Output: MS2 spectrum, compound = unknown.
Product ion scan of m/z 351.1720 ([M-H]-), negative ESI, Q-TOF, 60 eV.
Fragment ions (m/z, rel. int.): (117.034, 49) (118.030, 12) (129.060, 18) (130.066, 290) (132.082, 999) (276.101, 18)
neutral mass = 352.1787
precursor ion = C21H23N2O3-
formula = C21H24N2O3
rdbe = 11
smiles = COc1ccc(C(CC(=O)Nc2ccc3c(c2)CCC3)NC(C)=O)cc1
